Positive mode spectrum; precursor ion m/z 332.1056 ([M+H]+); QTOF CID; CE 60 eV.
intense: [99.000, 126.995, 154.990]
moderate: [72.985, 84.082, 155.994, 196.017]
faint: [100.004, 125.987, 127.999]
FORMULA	C18H18ClNO3
SMILES	O=C(c1cc(Cl)ccc1O)N1CCC(Oc2ccccc2)CC1
